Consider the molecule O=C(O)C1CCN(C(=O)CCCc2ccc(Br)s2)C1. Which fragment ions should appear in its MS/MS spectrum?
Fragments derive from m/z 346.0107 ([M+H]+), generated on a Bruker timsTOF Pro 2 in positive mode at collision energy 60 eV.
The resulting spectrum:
m/z: 70.066 77.039 79.055 91.055 96.003 96.045 97.011 98.060 109.011 110.019 112.076 116.070 123.027 124.035 134.019 137.006 151.023 152.029 174.922 188.937
rel. int.: 9.1 4.7 9.4 8.9 17.1 2.8 12.2 26.0 2.4 14.7 5.5 3.5 41.4 26.2 16.2 7.6 5.0 2.7 100.0 3.2
